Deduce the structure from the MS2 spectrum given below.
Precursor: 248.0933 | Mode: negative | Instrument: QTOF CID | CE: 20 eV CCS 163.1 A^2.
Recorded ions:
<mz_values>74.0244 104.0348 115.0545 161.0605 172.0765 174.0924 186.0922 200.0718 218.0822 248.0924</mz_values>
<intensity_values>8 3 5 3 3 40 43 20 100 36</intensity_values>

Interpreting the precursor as [M-H]- gives M = 248.0933 + 1.0073, i.e. 249.1006 Da.
Candidate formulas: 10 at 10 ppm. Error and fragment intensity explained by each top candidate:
C13H15NO4 +1.9 ppm, 100%
C10H16FNO5 -2.7 ppm, 97%
C7H16N5O3P +6.0 ppm, 100%
Rather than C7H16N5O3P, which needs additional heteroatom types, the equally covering C13H15NO4 is selected (+1.9 ppm, RDBE 7).
Key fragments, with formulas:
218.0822 C12H12NO3-, loss of formaldehyde (CH2O)
200.0718 C12H10NO2-, loss of CH4O2
186.0922 C12H12NO-, loss of CH2O3
174.0924 C11H12NO-, loss of C2H2O3
74.0244 C2H4NO2-, loss of C11H10O2; glycinate
All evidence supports C13H15NO4 with the connectivity O=C(NC(CO)C(=O)O)C1Cc2ccccc2C1.
